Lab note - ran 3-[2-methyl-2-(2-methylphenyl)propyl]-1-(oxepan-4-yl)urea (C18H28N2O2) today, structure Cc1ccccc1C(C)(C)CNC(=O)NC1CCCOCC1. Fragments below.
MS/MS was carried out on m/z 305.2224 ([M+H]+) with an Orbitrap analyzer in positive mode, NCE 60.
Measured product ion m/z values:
S, >30%: 81.0695 [C6H9+] | M, 5-30%: 43.0177 [C2H3O+] / 55.0540 [C4H7+] / 57.0332 [C3H5O+] / 79.0538 [C6H7+] / 99.0800 [C6H11O+] / 105.0694
